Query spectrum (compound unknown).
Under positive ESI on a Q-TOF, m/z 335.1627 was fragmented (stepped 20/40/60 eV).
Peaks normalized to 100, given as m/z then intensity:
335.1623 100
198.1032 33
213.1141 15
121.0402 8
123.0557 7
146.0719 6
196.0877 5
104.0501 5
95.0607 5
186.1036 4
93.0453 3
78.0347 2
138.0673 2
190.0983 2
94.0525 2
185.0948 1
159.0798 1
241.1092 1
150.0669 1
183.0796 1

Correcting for [M+H]+, the parent compound comes out at 335.1627 - 1.0073 = 334.1554 Da.
Taking C18H18N6O from the 46 candidates at 10 ppm (+3.6 ppm error, RDBE 13).
Diagnostic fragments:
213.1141 C12H13N4+, loss of C6H6N2O
198.1032 C12H12N3+, loss of C6H7N3O
146.0719 C8H8N3+, loss of C10H11N3O
123.0557 C6H7N2O+, loss of C12H12N4
121.0402 C6H5N2O+, loss of C12H14N4
Substructures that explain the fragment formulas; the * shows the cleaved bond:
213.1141 *N1CCCC1c1nc(-c2ccccc2)n[nH]1
198.1032 *CCCC(*)c1nc(-c2ccccc2)n[nH]1
146.0719 *c1nc(-c2ccccc2)n[nH]1
123.0557 *C(=O)c1ccnnc1C
So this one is 3-methyl-4-[2-(3-phenyl-1H-1,2,4-triazol-5-yl)pyrrolidine-1-carbonyl]pyridazine, C18H18N6O, with SMILES Cc1nnccc1C(=O)N1CCCC1c1nc(-c2ccccc2)n[nH]1.
